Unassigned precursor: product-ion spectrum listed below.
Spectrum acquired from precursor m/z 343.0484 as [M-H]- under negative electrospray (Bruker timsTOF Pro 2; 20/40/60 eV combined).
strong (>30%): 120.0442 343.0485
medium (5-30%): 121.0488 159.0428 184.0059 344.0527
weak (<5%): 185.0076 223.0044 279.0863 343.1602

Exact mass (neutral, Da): 344.0555
Formula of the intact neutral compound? C13H11F3N4O2S
Q: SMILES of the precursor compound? Cc1n[nH]c(NS(=O)(=O)Cc2ccccc2C(F)(F)F)c1C#N
